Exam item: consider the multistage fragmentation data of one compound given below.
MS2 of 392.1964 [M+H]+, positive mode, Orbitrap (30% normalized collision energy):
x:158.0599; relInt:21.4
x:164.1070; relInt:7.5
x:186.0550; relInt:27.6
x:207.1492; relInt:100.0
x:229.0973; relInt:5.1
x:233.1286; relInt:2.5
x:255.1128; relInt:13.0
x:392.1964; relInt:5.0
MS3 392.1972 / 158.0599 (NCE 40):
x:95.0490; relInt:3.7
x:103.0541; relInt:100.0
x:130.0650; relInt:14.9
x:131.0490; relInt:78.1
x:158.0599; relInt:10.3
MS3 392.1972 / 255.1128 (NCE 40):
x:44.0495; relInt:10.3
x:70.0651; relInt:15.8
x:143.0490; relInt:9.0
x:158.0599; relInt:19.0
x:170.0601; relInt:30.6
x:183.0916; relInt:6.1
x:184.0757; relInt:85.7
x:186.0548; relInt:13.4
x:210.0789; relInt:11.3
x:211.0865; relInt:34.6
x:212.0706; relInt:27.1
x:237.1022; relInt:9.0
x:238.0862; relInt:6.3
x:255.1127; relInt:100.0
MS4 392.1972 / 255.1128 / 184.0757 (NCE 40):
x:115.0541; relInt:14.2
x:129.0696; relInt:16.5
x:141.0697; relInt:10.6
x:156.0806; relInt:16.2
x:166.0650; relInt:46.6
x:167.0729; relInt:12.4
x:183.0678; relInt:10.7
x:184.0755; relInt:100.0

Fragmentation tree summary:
C23H26N3O3+, minus C13H18N2O2 gives C10H8NO+
C23H26N3O3+, minus C8H11NO gives C15H15N2O2+, minus C3H5NO gives C12H10NO+
{"formula": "C23H25N3O3", "smiles": "CCOc1ccccc1N1CCN(C(=O)Cc2cc3ccccc3c(=O)[nH]2)CC1"}
